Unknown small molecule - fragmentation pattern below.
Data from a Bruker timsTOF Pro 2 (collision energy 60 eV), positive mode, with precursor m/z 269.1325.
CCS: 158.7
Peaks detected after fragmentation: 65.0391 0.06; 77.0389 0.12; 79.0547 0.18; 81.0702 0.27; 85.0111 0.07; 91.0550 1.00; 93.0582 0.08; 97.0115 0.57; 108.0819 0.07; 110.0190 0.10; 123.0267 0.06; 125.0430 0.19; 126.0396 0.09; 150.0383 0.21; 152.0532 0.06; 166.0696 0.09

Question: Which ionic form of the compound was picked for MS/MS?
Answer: [M+H]+
Question: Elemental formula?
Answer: C13H20N2O2S
Question: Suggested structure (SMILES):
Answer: COCC(=O)N(C)CC1CCCc2sc(C)nc21
